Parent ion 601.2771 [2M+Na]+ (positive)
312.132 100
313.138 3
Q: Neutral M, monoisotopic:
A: 289.1426
Q: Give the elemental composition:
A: C15H19N3O3
Q: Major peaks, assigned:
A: 312.132 C15H19N3NaO3+
Q: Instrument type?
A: Bruker timsTOF Pro 2
Q: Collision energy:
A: 20 eV
Q: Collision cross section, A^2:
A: 226.9
